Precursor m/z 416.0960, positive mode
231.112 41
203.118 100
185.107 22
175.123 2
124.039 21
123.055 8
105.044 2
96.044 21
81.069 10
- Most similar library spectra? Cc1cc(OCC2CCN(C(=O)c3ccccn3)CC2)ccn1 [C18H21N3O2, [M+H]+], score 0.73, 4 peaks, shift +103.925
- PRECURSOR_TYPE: [M+H]+
- Composition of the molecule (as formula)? C20H22BrN3O2
- Connectivity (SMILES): Cc1ccc(NC(=O)C2(NC(=O)c3ccccn3)CCCCC2)cc1Br
- Instrument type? Orbitrap ID-X
- Collision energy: merged NCE 15/20/60
